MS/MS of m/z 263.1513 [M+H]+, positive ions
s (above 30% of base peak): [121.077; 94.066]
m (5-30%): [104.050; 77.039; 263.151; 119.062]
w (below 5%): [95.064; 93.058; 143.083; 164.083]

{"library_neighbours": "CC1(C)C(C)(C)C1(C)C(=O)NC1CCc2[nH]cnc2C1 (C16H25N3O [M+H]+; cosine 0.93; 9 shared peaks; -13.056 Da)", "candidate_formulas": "C12H23ClN2O2 (-3.0 ppm), C13H18N4O2 (+4.0 ppm), C8H18F4N4O (+9.0 ppm); 10 CHNOPSFCl formulas within 10 ppm", "formula": "C13H18N4O2", "fragments": "121.077 C7H9N2+; 104.050 C7H6N+; 94.066 C6H8N+", "rdbe": "7", "groups": "imide; urea; imidazole", "smiles": "CCCN1CC(=O)N(C2CCc3[nH]cnc3C2)C1=O", "instrument": "Bruker timsTOF Pro 2", "collision_energy": "40 eV"}
